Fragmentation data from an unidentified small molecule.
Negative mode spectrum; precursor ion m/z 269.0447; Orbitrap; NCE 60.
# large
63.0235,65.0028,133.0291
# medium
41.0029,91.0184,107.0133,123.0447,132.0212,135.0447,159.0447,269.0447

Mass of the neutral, [M-H]- basis: 269.0447 + 1.0073 = 270.0520 Da
19 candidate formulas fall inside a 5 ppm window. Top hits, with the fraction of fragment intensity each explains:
C10H11ClN4O3 0.0 ppm, 100%
C9H11N4O4P +0.7 ppm, 100%
C13H12F2O2S -2.3 ppm, 100%
C15H10O5 -3.1 ppm, 100%
Fragment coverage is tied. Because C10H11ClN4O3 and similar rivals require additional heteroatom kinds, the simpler C15H10O5 is chosen (-3.1 ppm; RDBE 11).
Identify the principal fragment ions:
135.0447 C8H7O2-, loss of C7H2O3
133.0291 C8H5O2-, loss of C7H4O3
132.0212 C8H4O2-, loss of C7H5O3
91.0184 C6H3O-, loss of C9H6O4
63.0235 C5H3-, loss of C10H6O5
Conclusion: genistein, C15H10O5, O=c1c(-c2ccc(O)cc2)coc2cc(O)cc(O)c12.
NP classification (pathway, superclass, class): Shikimates and Phenylpropanoids; Isoflavonoids
